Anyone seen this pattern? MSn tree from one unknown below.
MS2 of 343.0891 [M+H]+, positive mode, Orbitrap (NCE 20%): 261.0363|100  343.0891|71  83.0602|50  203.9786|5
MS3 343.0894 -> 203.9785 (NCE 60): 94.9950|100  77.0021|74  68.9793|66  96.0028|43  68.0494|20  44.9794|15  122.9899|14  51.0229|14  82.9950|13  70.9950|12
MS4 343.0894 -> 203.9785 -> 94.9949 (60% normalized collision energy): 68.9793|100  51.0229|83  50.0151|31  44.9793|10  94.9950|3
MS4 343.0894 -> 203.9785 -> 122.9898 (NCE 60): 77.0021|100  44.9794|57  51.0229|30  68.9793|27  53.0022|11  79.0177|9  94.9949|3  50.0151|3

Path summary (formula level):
C13H19N4O3S2+ -(C7H13N3)-> C6H6NO3S2+ -(CH3NO3S)-> C5H3S+
C13H19N4O3S2+ -(C7H13N3)-> C6H6NO3S2+ -(H3NO2S)-> C6H3OS+
What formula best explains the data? C13H18N4O3S2
Structure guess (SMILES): Cc1cc(S(N)(=O)=O)sc1C(=O)NCCCn1ccnc1C
